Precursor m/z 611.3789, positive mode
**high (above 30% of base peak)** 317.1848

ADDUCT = [2M+Na]+
FORMULA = C16H26N2O3
FRAGMENTS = 317.1848 C16H26N2NaO3+
INSTRUMENT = Bruker timsTOF Pro 2
COLLISION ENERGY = 40 eV
CCS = 253.1
